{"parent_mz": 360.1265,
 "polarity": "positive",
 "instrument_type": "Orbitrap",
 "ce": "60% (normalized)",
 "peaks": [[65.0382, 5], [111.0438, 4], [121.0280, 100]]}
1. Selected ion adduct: [M+H]+
2. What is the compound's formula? C19H21NO4S
3. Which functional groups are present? ester; amide; methoxy; benzene ring; thiophene
4. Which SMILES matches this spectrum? COC(=O)c1cc(C)sc1NC(=O)c1ccc(OC2CCCC2)cc1
